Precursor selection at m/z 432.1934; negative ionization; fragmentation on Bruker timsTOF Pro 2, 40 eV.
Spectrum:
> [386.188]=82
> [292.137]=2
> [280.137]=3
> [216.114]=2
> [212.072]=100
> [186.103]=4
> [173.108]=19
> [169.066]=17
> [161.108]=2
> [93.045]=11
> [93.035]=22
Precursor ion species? [M+HCOO]-. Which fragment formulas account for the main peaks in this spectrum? 386.188 C24H24N3O2-, 212.072 C13H10NO2-, 186.103 C11H12N3-, 173.108 C11H13N2-, 169.066 C12H9O-, 93.045 C5H5N2-, 93.035 C6H5O-. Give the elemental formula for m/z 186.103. C11H12N3-. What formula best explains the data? C24H25N3O2. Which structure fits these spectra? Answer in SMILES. O=C(NCC1CCN(c2ccncc2)CC1)c1cccc(Oc2ccccc2)c1.
